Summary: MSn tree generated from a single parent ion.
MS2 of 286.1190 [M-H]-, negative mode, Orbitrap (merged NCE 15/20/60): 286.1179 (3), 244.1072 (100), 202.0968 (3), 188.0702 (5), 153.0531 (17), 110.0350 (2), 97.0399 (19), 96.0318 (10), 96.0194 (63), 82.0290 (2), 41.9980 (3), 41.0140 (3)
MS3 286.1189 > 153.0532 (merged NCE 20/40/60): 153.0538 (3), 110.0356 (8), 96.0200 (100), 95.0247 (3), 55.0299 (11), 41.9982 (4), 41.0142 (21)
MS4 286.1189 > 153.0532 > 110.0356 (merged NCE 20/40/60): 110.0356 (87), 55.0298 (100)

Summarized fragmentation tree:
C15H16N3O3- -(C9H9O)-> C6H7N3O2- -(C2H3O)-> C4H4N3O-
Q: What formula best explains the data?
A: C15H17N3O3
Q: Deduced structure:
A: O=C(Nc1cc(C)on1)C(Cc1ccccc1)NC(C)=O
